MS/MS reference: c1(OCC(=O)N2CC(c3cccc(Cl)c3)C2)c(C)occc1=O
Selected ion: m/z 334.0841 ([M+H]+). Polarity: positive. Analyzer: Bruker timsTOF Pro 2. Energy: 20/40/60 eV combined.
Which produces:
MZ|rel. int.
139.0398|100
167.0349|69
109.0293|6
